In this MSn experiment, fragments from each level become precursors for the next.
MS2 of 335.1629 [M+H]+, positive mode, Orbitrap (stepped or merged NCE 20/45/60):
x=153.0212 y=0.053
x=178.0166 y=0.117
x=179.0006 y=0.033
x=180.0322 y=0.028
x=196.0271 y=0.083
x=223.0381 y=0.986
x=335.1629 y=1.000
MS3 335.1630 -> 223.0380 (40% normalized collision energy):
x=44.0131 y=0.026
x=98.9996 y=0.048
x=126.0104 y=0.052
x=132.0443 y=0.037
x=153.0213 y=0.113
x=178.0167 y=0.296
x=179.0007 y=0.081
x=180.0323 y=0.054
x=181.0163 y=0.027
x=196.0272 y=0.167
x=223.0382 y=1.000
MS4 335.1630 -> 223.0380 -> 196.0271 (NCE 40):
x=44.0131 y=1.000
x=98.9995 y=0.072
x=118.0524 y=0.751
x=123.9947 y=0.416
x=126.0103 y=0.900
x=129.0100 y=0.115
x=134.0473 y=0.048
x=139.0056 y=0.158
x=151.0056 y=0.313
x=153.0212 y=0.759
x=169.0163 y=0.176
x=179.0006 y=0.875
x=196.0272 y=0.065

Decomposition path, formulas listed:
C17H24ClN4O+ -(C8H16)-> C9H8ClN4O+ -(CHN)-> C8H7ClN3O+
{"formula": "C17H23ClN4O", "smiles": "Clc1ccc(-n2cnnc2)cc1C(=O)NC(C)(C)CC(C)(C)C"}
